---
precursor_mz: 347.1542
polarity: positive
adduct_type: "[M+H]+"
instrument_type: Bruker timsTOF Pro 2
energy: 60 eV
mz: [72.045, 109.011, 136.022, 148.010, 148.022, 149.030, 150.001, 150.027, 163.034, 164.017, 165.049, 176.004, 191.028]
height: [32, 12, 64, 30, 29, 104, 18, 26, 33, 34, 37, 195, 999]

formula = C17H22N4O2S
groups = urea, benzene ring, piperidine, thiazole
smiles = c12ccccc1sc(=NC(=O)C1CCN(C(=O)N(C)C)CC1)n2C
